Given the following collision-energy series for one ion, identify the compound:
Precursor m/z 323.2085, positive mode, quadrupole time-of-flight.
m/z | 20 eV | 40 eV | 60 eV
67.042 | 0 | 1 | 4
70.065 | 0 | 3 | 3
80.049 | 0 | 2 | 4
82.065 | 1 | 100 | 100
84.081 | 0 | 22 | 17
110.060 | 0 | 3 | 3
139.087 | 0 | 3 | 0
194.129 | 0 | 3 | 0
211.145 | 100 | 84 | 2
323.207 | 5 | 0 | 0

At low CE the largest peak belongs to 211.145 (C11H19N2O2+); by high CE, 82.065 (C5H8N+) is largest.
Give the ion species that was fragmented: [M+H]+. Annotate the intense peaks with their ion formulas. 211.145 C11H19N2O2+; 84.081 C5H10N+; 82.065 C5H8N+. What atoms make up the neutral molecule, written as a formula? C16H26N4O3. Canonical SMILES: CC(C)c1nc(C2CCCN2CC(=O)NCC2CCOC2)no1.
